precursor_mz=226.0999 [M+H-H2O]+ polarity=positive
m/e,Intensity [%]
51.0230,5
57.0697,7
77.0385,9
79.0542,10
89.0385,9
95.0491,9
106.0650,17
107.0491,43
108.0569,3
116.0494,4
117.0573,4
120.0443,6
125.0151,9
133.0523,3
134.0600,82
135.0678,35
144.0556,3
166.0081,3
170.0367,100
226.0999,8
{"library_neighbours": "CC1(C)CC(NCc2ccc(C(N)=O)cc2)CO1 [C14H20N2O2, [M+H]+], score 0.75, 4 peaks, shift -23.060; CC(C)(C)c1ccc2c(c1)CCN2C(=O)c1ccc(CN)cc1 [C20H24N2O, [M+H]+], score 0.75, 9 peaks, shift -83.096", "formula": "C12H18ClNO2", "fragments": "170.0367 C8H9ClNO+; 135.0678 C8H9NO+; 134.0600 C8H8NO+; 107.0491 C7H7O+; 106.0650 C7H8N+; 95.0491 C6H7O+; 89.0385 C7H5+; 79.0542 C6H7+", "class": "Halophenols", "smiles": "CC(C)(C)NCC(O)c1ccc(O)cc1Cl", "name": "Hoku-81", "instrument": "Orbitrap ID-X, MSn scans merged into one pseudo-MS2", "collision_energy": "NCE 20/30/40/60 merged"}
